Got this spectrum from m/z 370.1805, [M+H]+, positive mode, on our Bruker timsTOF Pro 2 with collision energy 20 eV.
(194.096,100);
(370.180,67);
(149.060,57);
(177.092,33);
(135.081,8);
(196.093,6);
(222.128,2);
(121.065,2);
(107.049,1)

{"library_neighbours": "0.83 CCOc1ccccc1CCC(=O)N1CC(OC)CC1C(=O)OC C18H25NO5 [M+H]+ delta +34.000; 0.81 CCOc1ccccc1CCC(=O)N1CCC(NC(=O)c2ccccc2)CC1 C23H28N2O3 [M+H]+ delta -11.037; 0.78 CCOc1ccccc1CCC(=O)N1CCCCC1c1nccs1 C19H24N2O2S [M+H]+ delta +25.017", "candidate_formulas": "C17H27N3O4S (+2.7 ppm), C15H29FNO6P (+4.3 ppm), C14H23N7O5 (-7.7 ppm); 61 CHNOPSFCl formulas within 10 ppm", "formula": "C17H27N3O4S", "precursor_ion": "C17H28N3O4S+", "fragments": "177.092 C11H13O2+, 149.060 C9H9O2+, 135.081 C9H11O+", "smiles": "CCOc1ccccc1CCC(=O)N1CCN(S(=O)(=O)N(C)C)CC1"}
